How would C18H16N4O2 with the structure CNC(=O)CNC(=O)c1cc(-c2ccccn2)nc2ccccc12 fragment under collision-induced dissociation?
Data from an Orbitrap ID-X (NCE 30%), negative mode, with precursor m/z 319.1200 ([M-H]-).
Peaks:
|m/z|Intensity|
|:-:|:-:|
|41.9983|124|
|85.0406|127|
|113.0356|1000|
|205.0771|153|
|223.0878|58|
|244.0880|28|
|288.0782|23|
|319.1204|42|
